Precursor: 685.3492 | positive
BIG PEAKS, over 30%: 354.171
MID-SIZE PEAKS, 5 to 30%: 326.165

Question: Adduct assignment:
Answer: [2M+Na]+
Question: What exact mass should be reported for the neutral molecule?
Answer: 331.1808
Question: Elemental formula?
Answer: C17H22FN5O
Question: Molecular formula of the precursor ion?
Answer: C34H44F2N10NaO2+
Question: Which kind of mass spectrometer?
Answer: Bruker timsTOF Pro 2
Question: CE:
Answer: 20 eV
Question: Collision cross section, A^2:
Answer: 268.5
